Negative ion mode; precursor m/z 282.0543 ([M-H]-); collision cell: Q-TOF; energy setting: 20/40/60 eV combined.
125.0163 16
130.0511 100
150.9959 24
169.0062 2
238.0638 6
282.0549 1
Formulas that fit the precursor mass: C13H14ClNO4 (+1.6 ppm), C10H15ClFNO5 (-2.5 ppm), C11H13N3O4S (-3.9 ppm), C11H10F5NO2 (-5.6 ppm); 37 CHNOPSFCl formulas within 10 ppm. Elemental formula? C13H14ClNO4. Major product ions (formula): 150.9959 C8H4ClO-, 130.0511 C5H8NO3-, 125.0163 C7H6Cl-. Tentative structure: O=C(O)C1COCCN1C(=O)Cc1cccc(Cl)c1. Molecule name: 4-[2-(3-chlorophenyl)acetyl]morpholine-3-carboxylic acid.
